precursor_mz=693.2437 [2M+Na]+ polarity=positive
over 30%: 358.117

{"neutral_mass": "335.1270", "formula": "C19H17N3O3", "instrument": "Bruker timsTOF Pro 2", "collision_energy": "40 eV", "ccs": "260.2"}
